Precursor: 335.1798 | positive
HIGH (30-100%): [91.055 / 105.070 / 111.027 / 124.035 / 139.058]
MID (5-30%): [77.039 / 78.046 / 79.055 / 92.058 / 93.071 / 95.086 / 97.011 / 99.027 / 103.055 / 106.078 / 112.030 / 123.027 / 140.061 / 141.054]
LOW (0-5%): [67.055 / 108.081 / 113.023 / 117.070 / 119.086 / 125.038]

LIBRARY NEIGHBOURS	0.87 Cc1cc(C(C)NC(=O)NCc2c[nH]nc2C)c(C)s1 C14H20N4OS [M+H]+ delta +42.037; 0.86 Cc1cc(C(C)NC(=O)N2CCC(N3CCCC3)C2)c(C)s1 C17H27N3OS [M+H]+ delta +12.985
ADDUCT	[M+H]+
CANDIDATE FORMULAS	C16H31O3PS (-1.9 ppm), C18H26N2O2S (+3.1 ppm), C18H23FN2O3 (+9.7 ppm); 38 CHNOPSFCl formulas within 10 ppm
FORMULA	C18H26N2O2S
GROUPS	urea, thiophene
SMILES	Cc1cc(C(C)NC(=O)NCC23CC2COC32CCC2)c(C)s1
INSTRUMENT	Bruker timsTOF Pro 2
COLLISION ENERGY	60 eV
CCS	179.9
